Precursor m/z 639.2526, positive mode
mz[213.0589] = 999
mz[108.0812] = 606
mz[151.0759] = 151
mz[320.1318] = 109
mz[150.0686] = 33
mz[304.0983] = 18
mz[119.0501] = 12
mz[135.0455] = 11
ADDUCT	[2M+H]+
FORMULA	C17H21NO3S
PRECURSOR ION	C34H43N2O6S2+
SMILES	COc1cc(C(C)Nc2cccc(C)c2)ccc1S(C)(=O)=O
INSTRUMENT	Bruker timsTOF Pro 2
COLLISION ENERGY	40 eV
CCS	240.1
